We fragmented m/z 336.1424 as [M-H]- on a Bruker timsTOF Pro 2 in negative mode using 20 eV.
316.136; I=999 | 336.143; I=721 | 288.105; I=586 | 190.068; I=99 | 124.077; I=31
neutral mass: 337.1489
candidate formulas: C13H19N7O4 (-0.5 ppm), C10H23ClF3N5O2 (+1.3 ppm), C18H21F2NO3 (+2.2 ppm), C12H23F4NO5 (-4.6 ppm), C16H18F3N5 (-5.2 ppm); 39 CHNOPSFCl formulas within 10 ppm
formula: C18H21F2NO3
rdbe: 8
name: 4-[1-(2,6-difluorophenyl)cyclobutaneamido]cyclohexane-1-carboxylic acid
smiles: O=C(O)C1CCC(NC(=O)C2(c3c(F)cccc3F)CCC2)CC1
